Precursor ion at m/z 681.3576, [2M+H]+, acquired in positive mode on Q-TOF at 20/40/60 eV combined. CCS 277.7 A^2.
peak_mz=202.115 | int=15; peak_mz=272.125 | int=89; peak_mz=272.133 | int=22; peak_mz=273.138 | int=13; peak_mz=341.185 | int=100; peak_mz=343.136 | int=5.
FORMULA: C16H20N8O
SMILES: NC1(c2noc(C3CCN(c4ccc5nncn5n4)CC3)n2)CCC1
NAME: 1-[5-(1-{[1,2,4]triazolo[4,3-b]pyridazin-6-yl}piperidin-4-yl)-1,2,4-oxadiazol-3-yl]cyclobutan-1-amine
